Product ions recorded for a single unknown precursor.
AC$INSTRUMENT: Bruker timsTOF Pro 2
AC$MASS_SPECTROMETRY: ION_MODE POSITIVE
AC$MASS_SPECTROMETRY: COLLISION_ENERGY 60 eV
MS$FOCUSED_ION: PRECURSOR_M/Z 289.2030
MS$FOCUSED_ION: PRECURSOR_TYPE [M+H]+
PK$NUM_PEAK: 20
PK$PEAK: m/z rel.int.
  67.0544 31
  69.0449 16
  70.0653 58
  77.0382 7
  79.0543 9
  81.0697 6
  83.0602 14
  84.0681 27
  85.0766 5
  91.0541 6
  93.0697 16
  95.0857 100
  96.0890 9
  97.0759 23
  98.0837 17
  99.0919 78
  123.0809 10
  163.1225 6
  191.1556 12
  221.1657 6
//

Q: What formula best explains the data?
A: C16H24N4O
Q: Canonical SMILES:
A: CN1CCN(C(=O)CC2=CCCCC2)CC1c1ncc[nH]1
